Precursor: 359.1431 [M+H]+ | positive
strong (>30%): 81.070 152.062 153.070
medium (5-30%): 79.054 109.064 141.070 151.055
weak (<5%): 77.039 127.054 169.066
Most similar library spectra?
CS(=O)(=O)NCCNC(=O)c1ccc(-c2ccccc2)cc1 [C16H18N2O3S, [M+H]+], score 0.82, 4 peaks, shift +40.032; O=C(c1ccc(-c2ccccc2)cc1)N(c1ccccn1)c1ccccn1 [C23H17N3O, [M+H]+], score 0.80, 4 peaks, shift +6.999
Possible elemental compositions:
C19H22N2O3S (+2.0 ppm), C17H24F2N2S2 (+2.6 ppm), C24H19FO2 (-3.0 ppm); 91 CHNOPSFCl formulas within 10 ppm
Predicted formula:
C19H22N2O3S
Any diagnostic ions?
77.039 = phenyl
Which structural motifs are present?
amide; sulfonamide; benzene ring
Give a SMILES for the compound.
N(C1CCCCC1C(N)=O)S(=O)(=O)c1ccc(-c2ccccc2)cc1
Compound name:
2-{[1,1'-biphenyl]-4-sulfonamido}cyclohexane-1-carboxamide
Instrument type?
Bruker timsTOF Pro 2
CE:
60 eV
CCS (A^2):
188.5
